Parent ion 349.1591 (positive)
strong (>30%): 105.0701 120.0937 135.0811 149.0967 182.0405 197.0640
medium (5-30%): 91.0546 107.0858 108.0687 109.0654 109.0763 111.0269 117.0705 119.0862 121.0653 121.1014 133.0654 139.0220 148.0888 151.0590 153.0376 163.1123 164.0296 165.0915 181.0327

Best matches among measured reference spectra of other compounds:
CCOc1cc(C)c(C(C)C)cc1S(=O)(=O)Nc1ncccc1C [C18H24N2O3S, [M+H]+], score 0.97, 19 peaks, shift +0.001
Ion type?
[M+H]+
Calculate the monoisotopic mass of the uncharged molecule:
348.1508
From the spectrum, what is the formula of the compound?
C18H24N2O3S
Suggested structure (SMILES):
CCOc1cc(C)c(C(C)C)cc1S(=O)(=O)Nc1cccc(C)n1
Instrument:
Bruker timsTOF Pro 2
Collision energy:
40 eV
Collision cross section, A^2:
184.2
